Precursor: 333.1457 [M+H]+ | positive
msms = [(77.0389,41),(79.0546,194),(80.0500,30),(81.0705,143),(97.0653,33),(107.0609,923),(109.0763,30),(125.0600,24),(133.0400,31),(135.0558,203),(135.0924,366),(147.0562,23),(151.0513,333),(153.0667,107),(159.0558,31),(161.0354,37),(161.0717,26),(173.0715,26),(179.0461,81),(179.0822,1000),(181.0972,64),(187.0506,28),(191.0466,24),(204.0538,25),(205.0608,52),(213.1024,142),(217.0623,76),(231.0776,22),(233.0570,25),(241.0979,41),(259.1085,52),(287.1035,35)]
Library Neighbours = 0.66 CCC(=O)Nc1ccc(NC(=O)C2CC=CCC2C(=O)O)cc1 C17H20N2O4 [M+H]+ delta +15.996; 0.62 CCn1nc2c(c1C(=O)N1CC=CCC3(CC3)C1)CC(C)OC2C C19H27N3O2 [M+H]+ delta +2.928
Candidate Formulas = C9H22ClFN6O4 (+2.8 ppm), C17H20N2O5 (+3.6 ppm), C9H24N4O7S (+5.6 ppm), C22H20O3 (-8.5 ppm); 58 CHNOPSFCl formulas within 10 ppm
Formula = C17H20N2O5
Rdbe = 9
Smiles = CCOC(=O)Nc1ccc(NC(=O)C2CC=CCC2C(=O)O)cc1
Instrument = Bruker timsTOF Pro 2
Collision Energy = 40 eV
Ccs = 185.4
